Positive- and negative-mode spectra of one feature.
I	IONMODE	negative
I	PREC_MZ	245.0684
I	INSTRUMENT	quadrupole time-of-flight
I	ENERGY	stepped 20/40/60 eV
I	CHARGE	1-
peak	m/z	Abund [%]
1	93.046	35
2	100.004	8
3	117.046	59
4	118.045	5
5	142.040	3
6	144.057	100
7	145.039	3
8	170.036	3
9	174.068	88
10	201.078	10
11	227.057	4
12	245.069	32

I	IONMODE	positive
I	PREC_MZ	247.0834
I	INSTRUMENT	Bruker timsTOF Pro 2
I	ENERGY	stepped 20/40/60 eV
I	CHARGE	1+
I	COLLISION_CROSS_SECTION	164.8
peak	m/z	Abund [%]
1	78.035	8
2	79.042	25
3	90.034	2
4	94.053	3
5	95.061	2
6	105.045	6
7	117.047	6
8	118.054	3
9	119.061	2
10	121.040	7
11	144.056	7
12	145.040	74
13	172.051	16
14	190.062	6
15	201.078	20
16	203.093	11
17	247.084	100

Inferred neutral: 246.0757 from 245.0684 as [M-H]-, 246.0761 from 247.0834 as [M+H]+
- Neutral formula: C11H10N4O3
- Peak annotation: from the [M+H]+ precursor, 203.093 C10H11N4O+, 201.078 C10H9N4O+, 172.051 C9H6N3O+, 79.042 C5H5N+, 78.035 C5H4N+
- Which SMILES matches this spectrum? O=C(O)CNC(=O)c1cnn(-c2cccnc2)c1
